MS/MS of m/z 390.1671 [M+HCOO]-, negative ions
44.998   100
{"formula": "C18H23N3O4", "precursor_ion": "C19H24N3O6-", "smiles": "CC(=O)NCC1CN(C(=O)c2ccc3c(c2)CCC(=O)N3C)CCO1", "name": "N-{[4-(1-methyl-2-oxo-1,2,3,4-tetrahydroquinoline-6-carbonyl)morpholin-2-yl]methyl}acetamide", "instrument": "Orbitrap ID-X", "collision_energy": "NCE 20%"}
